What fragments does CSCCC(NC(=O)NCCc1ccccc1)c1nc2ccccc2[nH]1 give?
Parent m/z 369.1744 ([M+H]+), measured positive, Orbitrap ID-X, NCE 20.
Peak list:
intense, 30-100%:
205.080, 222.106, 248.085
moderate, 5-30%:
369.174
faint, 0-5%:
157.076
